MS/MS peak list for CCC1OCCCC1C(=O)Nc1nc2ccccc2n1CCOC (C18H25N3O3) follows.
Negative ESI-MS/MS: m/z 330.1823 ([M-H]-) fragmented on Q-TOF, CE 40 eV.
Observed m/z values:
158.073=999 C9H8N3- / 132.059=375 C7H6N3- / 298.154=89 C17H20N3O2- / 117.045=85 C7H5N2-
CCS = 183.0
